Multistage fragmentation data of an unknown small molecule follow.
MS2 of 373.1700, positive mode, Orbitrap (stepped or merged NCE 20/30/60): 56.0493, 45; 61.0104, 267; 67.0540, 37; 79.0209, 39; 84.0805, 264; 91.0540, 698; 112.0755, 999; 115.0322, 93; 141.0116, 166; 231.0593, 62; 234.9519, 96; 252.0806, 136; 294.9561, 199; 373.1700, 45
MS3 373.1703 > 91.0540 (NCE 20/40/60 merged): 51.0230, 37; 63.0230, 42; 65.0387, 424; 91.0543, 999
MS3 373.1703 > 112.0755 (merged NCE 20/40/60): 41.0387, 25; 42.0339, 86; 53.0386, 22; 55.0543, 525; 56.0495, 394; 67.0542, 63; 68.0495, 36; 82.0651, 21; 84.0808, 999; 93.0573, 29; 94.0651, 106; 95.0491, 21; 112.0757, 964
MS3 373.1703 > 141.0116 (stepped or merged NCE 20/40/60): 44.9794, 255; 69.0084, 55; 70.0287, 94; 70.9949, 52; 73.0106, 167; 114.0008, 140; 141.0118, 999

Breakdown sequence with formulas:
C19H25N4O2S+ -(C12H18N4O2S)-> C7H7+
C19H25N4O2S+ -(C13H15N3OS)-> C6H10NO+
C19H25N4O2S+ -(C14H20N2O)-> C5H5N2OS+
Q: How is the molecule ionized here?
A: [M+H]+
Q: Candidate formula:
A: C19H24N4O2S
Q: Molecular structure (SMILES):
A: N(C(=O)C1CCN(C(=O)N(C)Cc2ccccc2)CC1)c1nc(C)cs1
Q: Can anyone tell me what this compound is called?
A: H3B-120
